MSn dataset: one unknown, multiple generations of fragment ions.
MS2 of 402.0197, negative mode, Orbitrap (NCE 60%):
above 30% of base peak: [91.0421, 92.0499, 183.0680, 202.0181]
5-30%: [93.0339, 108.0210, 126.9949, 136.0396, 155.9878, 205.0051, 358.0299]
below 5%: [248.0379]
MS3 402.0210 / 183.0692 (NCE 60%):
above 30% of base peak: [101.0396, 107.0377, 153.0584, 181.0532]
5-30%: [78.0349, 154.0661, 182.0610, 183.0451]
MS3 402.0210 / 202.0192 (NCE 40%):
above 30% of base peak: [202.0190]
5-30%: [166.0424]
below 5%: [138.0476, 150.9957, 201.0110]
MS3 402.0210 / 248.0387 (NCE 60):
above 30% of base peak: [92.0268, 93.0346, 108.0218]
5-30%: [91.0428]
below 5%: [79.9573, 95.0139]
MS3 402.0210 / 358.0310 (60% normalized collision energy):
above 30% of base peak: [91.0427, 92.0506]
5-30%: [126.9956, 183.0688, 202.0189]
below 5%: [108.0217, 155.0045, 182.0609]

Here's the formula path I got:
C19H13ClNO5S-, minus C7H6NO4S gives C12H7ClO-
C19H13ClNO5S-, minus C7H3ClO2 gives C12H10NO3S-
C19H13ClNO5S-, minus CO2 gives C18H13ClNO3S-
Precursor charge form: [M-H]-. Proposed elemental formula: C19H14ClNO5S. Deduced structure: O=C(O)c1cccc(NS(=O)(=O)c2ccc(Oc3ccccc3Cl)cc2)c1.
